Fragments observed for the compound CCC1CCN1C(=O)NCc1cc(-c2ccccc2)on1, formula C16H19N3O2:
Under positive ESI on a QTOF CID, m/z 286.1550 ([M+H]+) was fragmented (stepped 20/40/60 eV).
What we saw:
+++ [>30%]: 175.0870	201.0662. ++ [5-30%]: 77.0393	103.0550	105.0341	112.0762	130.0656	158.0607. + [<5%]: 69.0704	84.0814	91.0548	128.0501	146.0606	286.1551.
